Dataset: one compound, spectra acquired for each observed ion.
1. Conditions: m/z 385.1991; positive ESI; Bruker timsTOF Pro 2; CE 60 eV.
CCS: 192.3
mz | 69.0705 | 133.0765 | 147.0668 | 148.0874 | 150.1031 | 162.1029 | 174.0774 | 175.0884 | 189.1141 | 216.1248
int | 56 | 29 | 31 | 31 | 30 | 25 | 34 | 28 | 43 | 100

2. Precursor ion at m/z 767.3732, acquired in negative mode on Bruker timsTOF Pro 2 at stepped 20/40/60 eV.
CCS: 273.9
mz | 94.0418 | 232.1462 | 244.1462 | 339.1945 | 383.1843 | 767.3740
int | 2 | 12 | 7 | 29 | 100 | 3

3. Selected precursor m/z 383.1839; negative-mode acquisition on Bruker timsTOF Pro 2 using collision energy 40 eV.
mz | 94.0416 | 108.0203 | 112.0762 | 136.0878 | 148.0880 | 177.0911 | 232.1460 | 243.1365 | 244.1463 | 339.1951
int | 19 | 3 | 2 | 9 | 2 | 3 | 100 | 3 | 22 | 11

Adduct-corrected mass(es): 384.1918 from 385.1991 as [M+H]+; 384.1902 from 767.3732 as [2M-H]-; 384.1912 from 383.1839 as [M-H]-.
Q: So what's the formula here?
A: C19H24N6O3
Q: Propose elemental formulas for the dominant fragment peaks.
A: from the [2M-H]- precursor, 383.1843 C19H23N6O3-, 339.1945 C18H23N6O-, 244.1462 C14H18N3O-, 232.1462 C13H18N3O-
Q: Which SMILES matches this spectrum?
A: O=C(O)c1cnc(N2CCCC(c3n[nH]cc3NC(=O)C3CCCC3)C2)cn1
Q: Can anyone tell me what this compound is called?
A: 5-[3-(4-cyclopentaneamido-1H-pyrazol-3-yl)piperidin-1-yl]pyrazine-2-carboxylic acid
